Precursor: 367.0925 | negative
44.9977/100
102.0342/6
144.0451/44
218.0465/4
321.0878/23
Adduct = [M+HCOO]-
Candidate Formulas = C18H14N2O4 (-3.3 ppm), C8H15ClF4N6O (+3.4 ppm), C10H16ClFN6O3 (-4.2 ppm); 36 CHNOPSFCl formulas within 5 ppm
Formula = C18H14N2O4
Fragments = 321.0878 C18H13N2O4-; 144.0451 C9H6NO-; 102.0342 C7H4N-; 44.9977 CHO2-
Smiles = O=C(NCc1cc(-c2ccccc2)on1)c1ccc2c(c1)OCO2
Instrument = Orbitrap ID-X
Collision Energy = merged NCE 15/20/60
